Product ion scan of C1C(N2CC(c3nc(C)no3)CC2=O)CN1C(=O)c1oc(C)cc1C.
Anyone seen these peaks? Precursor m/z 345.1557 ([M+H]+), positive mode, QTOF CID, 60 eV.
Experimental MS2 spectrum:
(77.0396 2) C6H5+;
(82.0658 2) C5H8N+;
(83.0246 2) C3H3N2O+;
(94.0657 11) C6H8N+;
(122.0607 10) C7H8NO+;
(123.0446 100) C7H7O2+;
(140.0715 8) C7H10NO2+
CCS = 182.7
